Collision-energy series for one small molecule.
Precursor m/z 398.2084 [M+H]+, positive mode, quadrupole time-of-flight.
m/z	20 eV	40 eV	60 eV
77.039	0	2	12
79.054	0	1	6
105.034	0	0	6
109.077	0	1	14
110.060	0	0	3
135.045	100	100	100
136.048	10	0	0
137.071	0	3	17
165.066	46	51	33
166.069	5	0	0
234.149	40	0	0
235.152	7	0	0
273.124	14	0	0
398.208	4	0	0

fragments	273.124 C15H17N2O3+, 234.149 C14H20NO2+, 165.066 C8H9N2O2+, 137.071 C7H9N2O+, 135.045 C8H7O2+, 109.077 C6H9N2+, 77.039 C6H5+
formula	C22H27N3O4
smiles	Cc1ccn(C)c(=O)c1NC(=O)N(Cc1ccc2c(c1)OCO2)C1CCCCC1
